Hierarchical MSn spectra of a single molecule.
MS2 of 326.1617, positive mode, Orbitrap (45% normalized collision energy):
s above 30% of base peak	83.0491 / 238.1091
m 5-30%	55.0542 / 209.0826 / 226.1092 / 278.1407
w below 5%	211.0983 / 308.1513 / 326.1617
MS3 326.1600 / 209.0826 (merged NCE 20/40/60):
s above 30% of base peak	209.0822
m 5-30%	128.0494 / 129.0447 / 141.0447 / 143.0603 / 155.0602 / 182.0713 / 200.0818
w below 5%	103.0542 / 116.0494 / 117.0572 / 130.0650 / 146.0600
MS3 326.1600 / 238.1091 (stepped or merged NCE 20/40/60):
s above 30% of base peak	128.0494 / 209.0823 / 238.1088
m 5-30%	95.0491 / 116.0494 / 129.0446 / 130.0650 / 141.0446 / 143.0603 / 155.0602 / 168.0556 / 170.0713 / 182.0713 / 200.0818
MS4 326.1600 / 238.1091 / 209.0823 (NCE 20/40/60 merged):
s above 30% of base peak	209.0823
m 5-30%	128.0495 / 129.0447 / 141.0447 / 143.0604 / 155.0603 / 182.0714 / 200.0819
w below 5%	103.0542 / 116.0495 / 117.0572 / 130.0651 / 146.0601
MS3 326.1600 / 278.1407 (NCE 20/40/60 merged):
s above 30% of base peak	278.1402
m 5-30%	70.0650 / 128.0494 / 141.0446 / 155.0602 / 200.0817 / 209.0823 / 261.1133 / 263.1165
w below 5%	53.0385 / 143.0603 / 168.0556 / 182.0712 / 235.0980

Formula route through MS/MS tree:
C17H20N5O2+, minus C5H11NO2 gives C12H9N4+
C17H20N5O2+, minus C4H8O2 gives C13H12N5+, minus CH3N gives C12H9N4+
C17H20N5O2+, minus CH4O2 gives C16H16N5+
adduct	[M+H]+
formula	C17H19N5O2
smiles	Cc1nc(NCC2(O)CCOC2)c2cnn(-c3ccccc3)c2n1
